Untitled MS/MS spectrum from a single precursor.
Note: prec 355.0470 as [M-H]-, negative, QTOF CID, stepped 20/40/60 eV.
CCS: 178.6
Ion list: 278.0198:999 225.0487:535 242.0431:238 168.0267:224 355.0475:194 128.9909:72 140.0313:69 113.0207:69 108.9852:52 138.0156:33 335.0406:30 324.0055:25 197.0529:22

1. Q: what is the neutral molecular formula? C16H12ClF3N2O2
2. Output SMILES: CNC(=O)C(NC(=O)c1ccc(Cl)cc1F)c1ccc(F)c(F)c1
3. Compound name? 2-[(4-chloro-2-fluorophenyl)formamido]-2-(3,4-difluorophenyl)-N-methylacetamide
